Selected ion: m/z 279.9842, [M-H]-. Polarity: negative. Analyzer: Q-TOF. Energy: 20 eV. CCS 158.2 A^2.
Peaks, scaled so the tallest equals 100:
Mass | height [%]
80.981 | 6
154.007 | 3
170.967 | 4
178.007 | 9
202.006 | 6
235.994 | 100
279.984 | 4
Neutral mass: 280.9913
Composition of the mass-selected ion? C12H7ClNO3S-
Propose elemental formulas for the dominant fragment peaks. 235.994 C11H7ClNOS-; 154.007 C7H5ClNO-; 80.981 C4HS-
Peak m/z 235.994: C11H7ClNOS-
Which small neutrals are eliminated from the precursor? CO2 (carbon dioxide) to 235.994
Which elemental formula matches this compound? C12H8ClNO3S
Sum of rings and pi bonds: 9
Which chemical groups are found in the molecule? carboxylic acid, amide, benzene ring, thiophene, aryl chloride
What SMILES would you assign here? O=C(O)c1csc(NC(=O)c2ccc(Cl)cc2)c1
